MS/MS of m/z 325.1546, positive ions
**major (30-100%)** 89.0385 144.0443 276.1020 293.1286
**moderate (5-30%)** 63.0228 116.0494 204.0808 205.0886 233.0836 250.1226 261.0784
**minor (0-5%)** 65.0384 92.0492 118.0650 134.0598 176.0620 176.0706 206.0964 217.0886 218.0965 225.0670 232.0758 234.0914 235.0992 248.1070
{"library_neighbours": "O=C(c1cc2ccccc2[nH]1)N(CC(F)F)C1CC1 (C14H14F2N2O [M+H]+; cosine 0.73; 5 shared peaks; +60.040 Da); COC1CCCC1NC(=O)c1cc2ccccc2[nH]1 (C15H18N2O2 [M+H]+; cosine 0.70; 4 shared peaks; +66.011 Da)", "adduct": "[M+H]+", "formula": "C19H20N2O3", "fragments": "293.1286 C18H17N2O2+; 276.1020 C18H14NO2+; 144.0443 C9H6NO+; 116.0494 C8H6N+; 89.0385 C7H5+", "rdbe": "11", "smiles": "O(C)C(CNC(=O)c1cc2ccccc2[nH]1)c1cccc(OC)c1", "instrument": "Orbitrap ID-X, MSn scans merged into one pseudo-MS2", "collision_energy": "merged NCE 15/20/40/60"}
